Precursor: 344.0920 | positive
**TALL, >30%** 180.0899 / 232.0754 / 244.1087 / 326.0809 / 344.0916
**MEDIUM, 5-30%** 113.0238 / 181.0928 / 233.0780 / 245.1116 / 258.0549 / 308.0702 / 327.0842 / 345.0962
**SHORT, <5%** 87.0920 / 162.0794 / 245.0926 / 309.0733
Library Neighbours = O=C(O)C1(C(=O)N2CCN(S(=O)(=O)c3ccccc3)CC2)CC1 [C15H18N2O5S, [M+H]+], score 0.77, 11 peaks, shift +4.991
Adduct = [M+H]+
Candidate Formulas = C8H16Cl2FN9O (+2.4 ppm), C13H17N3O6S (+2.7 ppm), C11H15Cl2N9 (+5.8 ppm); 88 CHNOPSFCl formulas within 10 ppm
Formula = C13H17N3O6S
Precursor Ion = C13H18N3O6S+
Fragments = 326.0809 C13H16N3O5S+; 232.0754 C8H14N3O3S+; 180.0899 C9H12N2O2+
Neutral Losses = H2O (water) to 326.0809
Groups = carboxylic acid; amide; sulfonamide; piperazine
Smiles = O=C(O)C1(C(=O)N2CCN(S(=O)(=O)Cc3ccon3)CC2)CC1
Name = 1-{4-[(1,2-oxazol-3-yl)methanesulfonyl]piperazine-1-carbonyl}cyclopropane-1-carboxylic acid
Instrument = Bruker timsTOF Pro 2
Collision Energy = 20 eV
Ccs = 168.6
